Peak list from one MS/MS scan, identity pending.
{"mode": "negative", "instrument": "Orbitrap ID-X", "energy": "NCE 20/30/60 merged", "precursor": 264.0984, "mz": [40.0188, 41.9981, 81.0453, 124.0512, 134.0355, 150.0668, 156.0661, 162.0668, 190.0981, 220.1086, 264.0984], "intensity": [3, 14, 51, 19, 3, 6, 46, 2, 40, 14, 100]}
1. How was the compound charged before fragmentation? [M-H]-
2. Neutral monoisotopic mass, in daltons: 265.1063
3. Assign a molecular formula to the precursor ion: C12H14N3O4-
4. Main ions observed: 220.1086 C11H14N3O2-; 190.0981 C10H12N3O-; 156.0661 C7H10NO3-; 150.0668 C7H8N3O-; 134.0355 C6H4N3O-; 124.0512 C5H6N3O-; 81.0453 C4H5N2-; 41.9981 CNO-
5. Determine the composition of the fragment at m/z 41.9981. CNO-
6. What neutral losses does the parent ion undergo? CO2 (carbon dioxide) to 220.1086
7. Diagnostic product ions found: 41.9981 = cyanate
8. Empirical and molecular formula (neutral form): C12H15N3O4
9. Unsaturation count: 7
10. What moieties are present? carboxylic acid; amide; pyrrolidine; pyrazole
11. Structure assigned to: rac-(3aR,6aR)-5-(5-methyl-1H-pyrazole-4-carbonyl)-hexahydro-1H-furo[3,4-c]pyrrole-3a-carboxylic acid
12. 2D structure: n1cc(C(=O)N2CC3COCC3(C(=O)O)C2)c(C)[nH]1
